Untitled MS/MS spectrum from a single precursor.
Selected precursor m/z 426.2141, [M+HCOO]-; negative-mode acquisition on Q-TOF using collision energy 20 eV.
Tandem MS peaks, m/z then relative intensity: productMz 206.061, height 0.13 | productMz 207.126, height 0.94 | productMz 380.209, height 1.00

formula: C21H27N5O2
groups: methoxy; aniline nitrogen; urea; benzene ring; piperidine; pyrimidine
smiles: COc1ccnc(NC2CCN(C(=O)NC(c3ccccc3)C3CC3)CC2)n1
